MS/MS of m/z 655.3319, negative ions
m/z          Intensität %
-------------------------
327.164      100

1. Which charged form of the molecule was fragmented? [2M-H]-
2. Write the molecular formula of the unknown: C18H21FN4O
3. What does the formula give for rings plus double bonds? 10
4. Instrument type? Bruker timsTOF Pro 2
5. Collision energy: 20 eV
6. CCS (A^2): 266.7
